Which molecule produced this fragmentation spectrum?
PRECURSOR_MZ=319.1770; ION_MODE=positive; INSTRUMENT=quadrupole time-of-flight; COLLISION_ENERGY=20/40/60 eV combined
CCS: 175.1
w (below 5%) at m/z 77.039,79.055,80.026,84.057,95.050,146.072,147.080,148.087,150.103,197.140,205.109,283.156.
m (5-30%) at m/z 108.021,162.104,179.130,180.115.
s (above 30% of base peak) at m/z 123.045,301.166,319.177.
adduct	[M+H]+
formula	C16H22N4O3
groups	amide; alcohol; furan
name	2-ethyl-N-{[(1R,2R,4S)-2-hydroxy-4-(4-methyl-4H-1,2,4-triazol-3-yl)cyclopentyl]methyl}furan-3-carboxamide
smiles	CCc1occc1C(=O)NCC1CC(c2nncn2C)CC1O
